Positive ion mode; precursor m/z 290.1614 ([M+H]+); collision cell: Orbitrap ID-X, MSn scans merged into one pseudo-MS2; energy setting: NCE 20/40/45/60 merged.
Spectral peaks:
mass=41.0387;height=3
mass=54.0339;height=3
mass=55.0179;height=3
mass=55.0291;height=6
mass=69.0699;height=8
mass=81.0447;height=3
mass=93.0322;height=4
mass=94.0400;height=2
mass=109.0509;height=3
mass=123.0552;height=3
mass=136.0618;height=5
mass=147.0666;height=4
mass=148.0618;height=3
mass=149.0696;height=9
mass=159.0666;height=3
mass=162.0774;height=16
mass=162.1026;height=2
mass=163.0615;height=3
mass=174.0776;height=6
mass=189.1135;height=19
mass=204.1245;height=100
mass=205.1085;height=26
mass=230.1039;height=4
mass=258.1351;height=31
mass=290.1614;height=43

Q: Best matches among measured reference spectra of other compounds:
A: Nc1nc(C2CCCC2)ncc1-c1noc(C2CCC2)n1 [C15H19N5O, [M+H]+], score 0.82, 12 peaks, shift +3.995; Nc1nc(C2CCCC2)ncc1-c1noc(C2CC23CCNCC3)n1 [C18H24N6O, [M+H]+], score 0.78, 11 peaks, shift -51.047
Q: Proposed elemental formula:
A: C14H19N5O2
Q: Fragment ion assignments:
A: 258.1351 C13H16N5O+, 205.1085 C10H13N4O+, 204.1245 C10H14N5+, 189.1135 C10H13N4+, 162.0774 C7H8N5+
Q: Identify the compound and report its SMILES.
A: COCCc1nc(-c2cnc(C3CCCC3)nc2N)no1
